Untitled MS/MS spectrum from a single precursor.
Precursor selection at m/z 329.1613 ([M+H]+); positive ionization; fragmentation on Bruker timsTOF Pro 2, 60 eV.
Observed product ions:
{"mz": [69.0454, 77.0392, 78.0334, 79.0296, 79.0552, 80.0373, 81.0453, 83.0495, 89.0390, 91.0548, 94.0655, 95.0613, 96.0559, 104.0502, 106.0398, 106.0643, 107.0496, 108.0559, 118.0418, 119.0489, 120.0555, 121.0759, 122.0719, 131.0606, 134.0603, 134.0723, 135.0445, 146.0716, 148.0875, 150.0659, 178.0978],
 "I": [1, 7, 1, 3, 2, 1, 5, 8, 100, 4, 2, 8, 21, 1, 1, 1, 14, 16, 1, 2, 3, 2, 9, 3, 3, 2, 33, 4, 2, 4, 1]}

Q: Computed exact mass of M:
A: 328.1535
Q: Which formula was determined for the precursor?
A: C17H21N4O3+
Q: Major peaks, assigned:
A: 135.0445 C8H7O2+; 96.0559 C4H6N3+; 89.0390 C7H5+
Q: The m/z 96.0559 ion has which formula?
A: C4H6N3+
Q: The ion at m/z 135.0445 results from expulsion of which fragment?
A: C9H14N4O
Q: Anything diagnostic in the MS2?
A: 91.0548 = benzyl/tropylium, 77.0392 = phenyl
Q: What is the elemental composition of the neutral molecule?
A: C17H20N4O3
Q: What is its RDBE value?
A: 10
Q: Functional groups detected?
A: amide, alcohol, aniline nitrogen, benzene ring, pyrimidine
Q: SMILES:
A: O=C(NC1CCOCC1Nc1ccncn1)c1cccc(CO)c1
